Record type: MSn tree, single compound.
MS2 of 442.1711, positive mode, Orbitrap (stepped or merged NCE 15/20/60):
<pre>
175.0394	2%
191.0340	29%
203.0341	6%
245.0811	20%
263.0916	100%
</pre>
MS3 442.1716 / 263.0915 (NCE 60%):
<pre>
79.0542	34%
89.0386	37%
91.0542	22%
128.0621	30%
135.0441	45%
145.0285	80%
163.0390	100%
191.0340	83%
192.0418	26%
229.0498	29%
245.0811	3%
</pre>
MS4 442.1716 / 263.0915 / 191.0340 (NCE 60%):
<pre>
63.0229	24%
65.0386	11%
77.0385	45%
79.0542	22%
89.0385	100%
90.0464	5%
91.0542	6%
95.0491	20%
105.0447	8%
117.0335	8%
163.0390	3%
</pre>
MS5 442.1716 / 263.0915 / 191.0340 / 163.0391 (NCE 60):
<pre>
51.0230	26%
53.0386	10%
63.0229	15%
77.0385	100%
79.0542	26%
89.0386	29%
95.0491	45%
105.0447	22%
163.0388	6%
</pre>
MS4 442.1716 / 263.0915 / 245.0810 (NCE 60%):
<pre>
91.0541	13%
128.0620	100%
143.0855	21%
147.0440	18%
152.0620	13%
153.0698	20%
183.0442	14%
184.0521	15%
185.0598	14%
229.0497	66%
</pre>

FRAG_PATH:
C20H28NO10+, minus C6H13NO5 gives C14H15O5+, minus C4H8O gives C10H7O4+, minus CO gives C9H7O3+
C20H28NO10+, minus C6H13NO5 gives C14H15O5+, minus H2O gives C14H13O4+
Name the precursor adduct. [M+NH4]+. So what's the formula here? C20H24O10. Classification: Furanocoumarins. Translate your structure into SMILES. CC(C)(OC1OC(CO)C(O)C(O)C1O)C1Cc2cc3ccc(=O)oc3c(O)c2O1. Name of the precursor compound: Isorutarin.
